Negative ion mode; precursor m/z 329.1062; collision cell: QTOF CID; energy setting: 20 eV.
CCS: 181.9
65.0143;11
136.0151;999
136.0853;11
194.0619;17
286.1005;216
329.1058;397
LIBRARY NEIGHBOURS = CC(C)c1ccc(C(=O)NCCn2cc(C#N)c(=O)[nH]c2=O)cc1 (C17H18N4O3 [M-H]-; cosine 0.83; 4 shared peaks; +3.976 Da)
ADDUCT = [M-H]-
FORMULA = C16H15FN4O3
NEUTRAL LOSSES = CHNO (isocyanic acid) to 286.1005
RDBE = 11
SMILES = Cc1cc(C(=O)NCCn2cc(C#N)c(=O)[nH]c2=O)cc(C)c1F
